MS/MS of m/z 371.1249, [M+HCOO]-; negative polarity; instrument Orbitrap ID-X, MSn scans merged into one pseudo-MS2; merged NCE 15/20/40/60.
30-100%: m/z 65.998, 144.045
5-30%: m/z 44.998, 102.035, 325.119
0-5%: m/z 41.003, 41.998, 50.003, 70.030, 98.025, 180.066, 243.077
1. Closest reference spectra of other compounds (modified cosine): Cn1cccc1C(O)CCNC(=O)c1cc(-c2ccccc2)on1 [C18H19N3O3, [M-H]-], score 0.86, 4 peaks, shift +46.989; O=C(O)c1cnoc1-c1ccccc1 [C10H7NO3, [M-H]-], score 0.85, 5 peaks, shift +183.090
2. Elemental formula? C18H18N2O4
3. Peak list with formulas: 325.119 C18H17N2O4-, 180.066 C9H10NO3-, 144.045 C9H6NO-, 98.025 C4H4NO2-, 65.998 C3NO-, 50.003 C3N-, 41.998 CNO-, 41.003 C2HO-
4. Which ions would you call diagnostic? 41.998 = cyanate
5. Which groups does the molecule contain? amide, alcohol, benzene ring, furan
6. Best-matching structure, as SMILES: CC(O)(CNC(=O)c1cc(-c2ccccc2)on1)Cc1ccco1
